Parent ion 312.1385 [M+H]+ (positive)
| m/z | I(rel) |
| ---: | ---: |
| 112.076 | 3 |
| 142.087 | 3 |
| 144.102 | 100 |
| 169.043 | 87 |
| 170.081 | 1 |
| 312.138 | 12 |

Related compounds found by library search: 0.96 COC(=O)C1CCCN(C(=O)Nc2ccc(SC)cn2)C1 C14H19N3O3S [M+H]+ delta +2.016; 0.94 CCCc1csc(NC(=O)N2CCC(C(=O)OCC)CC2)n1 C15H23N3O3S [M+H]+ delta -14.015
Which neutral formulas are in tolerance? C14H21N3O3S (+2.8 ppm), C17H17F4N (+4.9 ppm), C9H22ClN7OS (+5.5 ppm), C16H19F2NO3 (-6.7 ppm), C11H17N7O4 (-9.6 ppm); 33 CHNOPSFCl formulas within 10 ppm
Elemental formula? C14H21N3O3S
How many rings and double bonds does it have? 6
Structure, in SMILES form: CCCc1csc(NC(=O)N2CCCC(C(=O)OC)C2)n1
Which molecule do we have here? methyl 1-[(4-propyl-1,3-thiazol-2-yl)carbamoyl]piperidine-3-carboxylate
Which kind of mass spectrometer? Bruker timsTOF Pro 2
Collision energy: 20 eV
Collision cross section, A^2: 170.8
